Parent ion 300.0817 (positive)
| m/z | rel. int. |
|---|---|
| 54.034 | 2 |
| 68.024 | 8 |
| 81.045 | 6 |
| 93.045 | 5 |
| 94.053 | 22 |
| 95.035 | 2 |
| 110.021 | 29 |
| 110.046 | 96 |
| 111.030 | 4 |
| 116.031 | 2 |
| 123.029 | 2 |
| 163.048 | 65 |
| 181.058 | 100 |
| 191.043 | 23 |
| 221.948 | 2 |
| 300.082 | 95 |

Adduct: [M+H]+
Formula: C10H8F3N7O
Smiles: FC(F)(F)Cn1ccc(Cc2nc(-c3ncn[nH]3)no2)n1
Instrument: Orbitrap ID-X
Collision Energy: merged NCE 20/30/60
